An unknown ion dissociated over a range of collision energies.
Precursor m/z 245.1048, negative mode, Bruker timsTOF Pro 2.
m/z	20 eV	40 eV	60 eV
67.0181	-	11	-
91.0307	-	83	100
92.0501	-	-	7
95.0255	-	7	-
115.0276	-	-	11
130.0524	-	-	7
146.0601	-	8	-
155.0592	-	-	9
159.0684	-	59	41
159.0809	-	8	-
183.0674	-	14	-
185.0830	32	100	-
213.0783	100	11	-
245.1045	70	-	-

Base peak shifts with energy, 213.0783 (C11H9N4O-) first, then 91.0307 (C5H3N2-) at the top of the ramp.
adduct	[M-H]-
fragments	213.0783 C11H9N4O-; 185.0830 C10H9N4-; 183.0674 C10H7N4-; 159.0684 C8H7N4-; 91.0307 C5H3N2-; 67.0181 C4H3O-
formula	C12H14N4O2
smiles	COC(=O)C1CCn2c(nnc2-c2ccc[nH]2)C1
